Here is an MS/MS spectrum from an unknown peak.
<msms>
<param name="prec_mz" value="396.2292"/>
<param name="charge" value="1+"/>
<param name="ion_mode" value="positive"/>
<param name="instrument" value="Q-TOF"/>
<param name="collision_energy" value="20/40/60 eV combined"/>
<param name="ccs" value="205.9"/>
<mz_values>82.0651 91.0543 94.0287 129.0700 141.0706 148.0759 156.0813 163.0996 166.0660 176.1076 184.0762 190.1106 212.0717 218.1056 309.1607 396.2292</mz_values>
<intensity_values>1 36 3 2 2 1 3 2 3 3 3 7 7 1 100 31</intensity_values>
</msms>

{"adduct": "[M+H]+", "formula": "C23H29N3O3", "groups": "amide, tertiary amine, benzene ring, pyridine, piperidine, morpholine", "smiles": "O=C(c1ccnc(OCc2ccccc2)c1)N1CCCCC1CN1CCOCC1", "name": "4-({1-[2-(benzyloxy)pyridine-4-carbonyl]piperidin-2-yl}methyl)morpholine"}
